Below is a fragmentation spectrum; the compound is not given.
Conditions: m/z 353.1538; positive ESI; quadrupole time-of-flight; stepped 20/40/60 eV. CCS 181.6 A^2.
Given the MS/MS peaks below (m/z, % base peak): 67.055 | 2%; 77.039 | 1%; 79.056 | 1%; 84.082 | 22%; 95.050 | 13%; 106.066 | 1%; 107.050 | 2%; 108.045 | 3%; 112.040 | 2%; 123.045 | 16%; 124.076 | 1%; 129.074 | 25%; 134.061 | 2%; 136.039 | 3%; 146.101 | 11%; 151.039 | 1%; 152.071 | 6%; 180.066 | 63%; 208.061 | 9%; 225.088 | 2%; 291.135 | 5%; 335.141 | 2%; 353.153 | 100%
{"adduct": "[M+H]+", "neutral_mass": "352.1457", "fragments": "208.061 C10H10NO4+, 180.066 C9H10NO3+, 152.071 C8H10NO2+, 146.101 C7H16NS+, 129.074 C7H13S+, 123.045 C7H7O2+, 95.050 C6H7O+, 84.082 C5H10N+", "formula": "C17H24N2O4S", "smiles": "CCSC1CCCC1NC(=O)CN1C(=O)C2C3CCC(O3)C2C1=O"}
